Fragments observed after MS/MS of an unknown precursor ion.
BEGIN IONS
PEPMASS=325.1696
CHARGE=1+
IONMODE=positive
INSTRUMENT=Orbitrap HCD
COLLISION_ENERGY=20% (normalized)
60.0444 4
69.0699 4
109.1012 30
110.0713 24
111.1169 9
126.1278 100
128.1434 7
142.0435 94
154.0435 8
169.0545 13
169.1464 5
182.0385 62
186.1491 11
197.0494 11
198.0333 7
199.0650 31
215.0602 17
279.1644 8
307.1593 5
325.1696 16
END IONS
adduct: [M+H]+
neutral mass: 324.1620
precursor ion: C15H25N4O2S+
fragments: 199.0650 C7H11N4OS+, 197.0494 C7H9N4OS+, 182.0385 C7H8N3OS+, 169.0545 C6H9N4S+, 142.0435 C5H8N3S+, 126.1278 C8H16N+, 110.0713 C5H8N3+, 109.1012 C8H13+
formula: C15H24N4O2S
rdbe: 6
groups: amide
smiles: CC1CCCC(NC(=O)C[S+]([O-])c2n[nH]c(C3CC3)n2)C1C
name: 2-[(5-cyclopropyl-1H-1,2,4-triazol-3-yl)sulfinyl]-N-(2,3-dimethylcyclohexyl)acetamide
